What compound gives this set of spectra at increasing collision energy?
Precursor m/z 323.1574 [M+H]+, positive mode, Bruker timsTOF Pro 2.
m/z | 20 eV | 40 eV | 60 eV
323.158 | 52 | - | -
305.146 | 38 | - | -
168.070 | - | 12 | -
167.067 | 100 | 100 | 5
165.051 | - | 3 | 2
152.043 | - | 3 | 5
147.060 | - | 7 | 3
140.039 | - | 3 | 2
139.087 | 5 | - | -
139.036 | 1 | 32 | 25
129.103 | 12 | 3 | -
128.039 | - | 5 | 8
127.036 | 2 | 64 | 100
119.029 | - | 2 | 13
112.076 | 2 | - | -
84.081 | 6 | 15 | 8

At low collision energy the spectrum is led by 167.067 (C10H9F2+); at high energy, 127.036 (C7H5F2+) takes over.
1. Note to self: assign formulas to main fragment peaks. 305.146 C17H19F2N2O+; 167.067 C10H9F2+; 139.036 C8H5F2+; 129.103 C6H13N2O+; 127.036 C7H5F2+; 119.029 C8H4F+; 84.081 C5H10N+
2. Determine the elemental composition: C17H20F2N2O2
3. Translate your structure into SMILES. O=C1NCCCCC1NC(=O)C1(c2ccc(F)cc2F)CCC1
